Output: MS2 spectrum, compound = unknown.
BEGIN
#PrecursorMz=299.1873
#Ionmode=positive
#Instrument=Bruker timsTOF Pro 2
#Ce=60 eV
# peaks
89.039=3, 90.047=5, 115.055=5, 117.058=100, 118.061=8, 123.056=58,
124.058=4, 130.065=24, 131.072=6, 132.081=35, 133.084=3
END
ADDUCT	[M+H]+
FORMULA	C17H22N4O
SMILES	CCN(C(=O)c1nn(C)cc1C)C1CCCc2cccnc21
NAME	N-ethyl-1,4-dimethyl-N-(5,6,7,8-tetrahydroquinolin-8-yl)-1H-pyrazole-3-carboxamide
